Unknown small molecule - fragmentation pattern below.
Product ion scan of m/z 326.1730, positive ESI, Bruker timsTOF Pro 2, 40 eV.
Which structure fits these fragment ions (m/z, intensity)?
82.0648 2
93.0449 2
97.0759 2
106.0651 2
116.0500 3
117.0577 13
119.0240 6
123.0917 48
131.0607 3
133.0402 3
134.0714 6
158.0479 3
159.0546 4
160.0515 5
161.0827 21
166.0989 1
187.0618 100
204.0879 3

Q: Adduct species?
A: [M+H]+
Q: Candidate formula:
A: C16H19N7O
Q: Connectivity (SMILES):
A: C(C)(NC(=O)Nc1ccc(-n2cccn2)nc1)c1cnn(C)c1C
